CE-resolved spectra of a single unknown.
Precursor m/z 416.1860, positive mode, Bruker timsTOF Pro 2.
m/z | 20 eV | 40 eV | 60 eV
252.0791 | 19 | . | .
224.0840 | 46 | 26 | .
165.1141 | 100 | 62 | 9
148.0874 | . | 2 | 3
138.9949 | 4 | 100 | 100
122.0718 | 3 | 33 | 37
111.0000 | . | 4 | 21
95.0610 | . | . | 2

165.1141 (C8H13N4+) dominates at low energy and 138.9949 (C7H4ClO+) at high energy.
Adduct	[M+H]+
Fragments	252.0791 C13H15ClNO2+, 224.0840 C12H15ClNO+, 165.1141 C8H13N4+, 138.9949 C7H4ClO+, 122.0718 C6H8N3+, 111.0000 C6H4Cl+
Formula	C21H26ClN5O2
Smiles	CC(CC)C(NC(=O)c1ccc(Cl)cc1)C(=O)N1CCN(c2cnccn2)CC1
